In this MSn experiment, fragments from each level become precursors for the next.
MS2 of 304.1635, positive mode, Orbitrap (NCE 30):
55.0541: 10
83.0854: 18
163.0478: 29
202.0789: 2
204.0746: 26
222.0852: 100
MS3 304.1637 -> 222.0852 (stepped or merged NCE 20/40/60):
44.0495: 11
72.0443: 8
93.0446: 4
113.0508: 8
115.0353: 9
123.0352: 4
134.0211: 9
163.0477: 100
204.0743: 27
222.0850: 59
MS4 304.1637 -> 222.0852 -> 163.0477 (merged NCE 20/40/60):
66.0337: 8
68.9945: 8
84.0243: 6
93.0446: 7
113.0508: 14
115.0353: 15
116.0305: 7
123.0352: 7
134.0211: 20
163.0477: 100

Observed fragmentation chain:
C14H21F3N3O+ -(C6H10)-> C8H11F3N3O+ -(C2H5NO)-> C6H6F3N2+
adduct	[M+H]+
formula	C14H20F3N3O
name	N-cyclohexyl-N-methyl-2-[5-methyl-3-(trifluoromethyl)-1H-pyrazol-1-yl]acetamide
smiles	Cc1cc(C(F)(F)F)nn1CC(=O)N(C)C1CCCCC1
